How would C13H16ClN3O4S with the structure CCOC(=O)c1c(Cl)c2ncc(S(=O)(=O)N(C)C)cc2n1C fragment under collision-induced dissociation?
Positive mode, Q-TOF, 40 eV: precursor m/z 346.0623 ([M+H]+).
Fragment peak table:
165.022  13.8
167.038  22.3
199.027  14.0
210.020  100.0
211.027  81.9 (C9H8ClN2O2+)
226.015  16.4
227.022  35.3
318.032  26.9 (C11H13ClN3O4S+)
Ion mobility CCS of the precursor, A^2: 177.7
